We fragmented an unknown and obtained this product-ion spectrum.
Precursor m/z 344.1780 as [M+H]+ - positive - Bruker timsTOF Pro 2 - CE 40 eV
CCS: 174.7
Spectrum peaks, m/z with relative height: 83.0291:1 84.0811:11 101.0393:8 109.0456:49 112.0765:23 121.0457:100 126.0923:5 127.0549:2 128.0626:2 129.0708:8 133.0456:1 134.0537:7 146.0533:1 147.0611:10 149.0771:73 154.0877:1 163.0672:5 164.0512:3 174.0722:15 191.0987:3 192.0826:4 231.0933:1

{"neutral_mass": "343.1696", "precursor_ion": "C19H23FN3O2+", "fragments": "163.0672 C9H8FN2+; 149.0771 C10H10F+; 147.0611 C10H8F+; 134.0537 C9H7F+; 121.0457 C8H6F+; 112.0765 C6H10NO+; 109.0456 C7H6F+; 84.0811 C5H10N+", "diagnostic_ions": "109.0456 = fluorobenzyl, 84.0811 = tetrahydropyridinium (piperidine type)", "formula": "C19H22FN3O2", "rdbe": "10", "groups": "amide, benzene ring, piperidine, aryl fluoride", "smiles": "C1(c2ccc(F)cc2)(c2noc(C3CCCN(C(C)=O)C3)n2)CCC1", "name": "1-(3-{3-[1-(4-fluorophenyl)cyclobutyl]-1,2,4-oxadiazol-5-yl}piperidin-1-yl)ethan-1-one"}
